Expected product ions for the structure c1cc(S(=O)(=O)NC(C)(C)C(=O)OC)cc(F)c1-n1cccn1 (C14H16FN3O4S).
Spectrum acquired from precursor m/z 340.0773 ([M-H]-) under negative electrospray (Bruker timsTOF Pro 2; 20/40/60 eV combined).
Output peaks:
175.0684 100
340.0788 94
280.0569 64
308.0518 29
244.0896 16
154.0539 11
216.0948 10
253.0455 9
161.0519 8
229.0660 7
149.0284 7
186.0475 6
133.0337 5
141.0456 5
114.0346 4
174.0587 2
CCS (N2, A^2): 175.2
